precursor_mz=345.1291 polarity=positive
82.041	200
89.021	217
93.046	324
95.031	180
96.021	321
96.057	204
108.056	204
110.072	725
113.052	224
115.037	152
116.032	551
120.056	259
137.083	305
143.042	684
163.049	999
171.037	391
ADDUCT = [M+H]+
CANDIDATE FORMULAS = C20H18F2O3 (-1.7 ppm), C13H15F3N6O2 (+2.8 ppm), C10H19F3N6O2S (-7.0 ppm), C16H22FO5P (+8.5 ppm); 81 CHNOPSFCl formulas within 10 ppm
FORMULA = C13H15F3N6O2
FRAGMENTS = 171.037 C7H5F2N2O+; 163.049 C6H6F3N2+
RDBE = 8
SMILES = Cc1cn(CC(=O)NC2CCOC2c2ncn[nH]2)nc1C(F)(F)F
INSTRUMENT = Bruker timsTOF Pro 2
COLLISION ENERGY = 60 eV
CCS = 168.6
